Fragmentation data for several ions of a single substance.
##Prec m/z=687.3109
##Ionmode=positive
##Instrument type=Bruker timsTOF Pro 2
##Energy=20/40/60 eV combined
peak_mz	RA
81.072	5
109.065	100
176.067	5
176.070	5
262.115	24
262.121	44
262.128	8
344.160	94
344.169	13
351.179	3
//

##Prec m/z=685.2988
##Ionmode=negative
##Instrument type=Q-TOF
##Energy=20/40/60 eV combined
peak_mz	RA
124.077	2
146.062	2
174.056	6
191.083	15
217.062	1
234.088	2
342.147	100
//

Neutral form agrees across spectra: 343.1518 from 687.3109 as [2M+H]+, 343.1530 from 685.2988 as [2M-H]-.
1. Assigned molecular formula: C18H21N3O4
2. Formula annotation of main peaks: from the [2M+H]+ precursor, 344.160 C18H22N3O4+, 176.070 C10H10NO2+, 109.065 C7H9O+
3. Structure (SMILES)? c1(C(C)NC(=O)NC(C)c2ccc3c(c2)NC(=O)CO3)ccc(C)o1
